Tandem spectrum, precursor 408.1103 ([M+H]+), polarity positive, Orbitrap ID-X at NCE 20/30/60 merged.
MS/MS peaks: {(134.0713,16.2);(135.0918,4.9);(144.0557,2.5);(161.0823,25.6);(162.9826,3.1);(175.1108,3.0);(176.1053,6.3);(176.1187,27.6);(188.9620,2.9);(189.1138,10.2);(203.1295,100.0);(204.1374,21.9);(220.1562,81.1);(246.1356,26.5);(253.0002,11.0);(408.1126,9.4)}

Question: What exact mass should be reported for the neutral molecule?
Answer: 407.1028
Question: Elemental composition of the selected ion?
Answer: C17H20Cl2N7O+
Question: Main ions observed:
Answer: 220.1562 C11H18N5+; 203.1295 C11H15N4+; 176.1187 C10H14N3+
Question: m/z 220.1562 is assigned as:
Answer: C11H18N5+
Question: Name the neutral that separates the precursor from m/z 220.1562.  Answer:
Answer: C6H2Cl2N2O
Question: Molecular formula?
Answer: C17H19Cl2N7O
Question: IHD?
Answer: 11
Question: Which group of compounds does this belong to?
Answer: Organoheterocyclic compounds / Pyrazolopyridines
Question: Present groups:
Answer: urea, pyridine, pyrazole, aryl chloride
Question: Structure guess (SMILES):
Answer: Cc1nn(C)c2nc(NNC(=O)Nc3cc(Cl)nc(Cl)c3)cc(C(C)C)c12
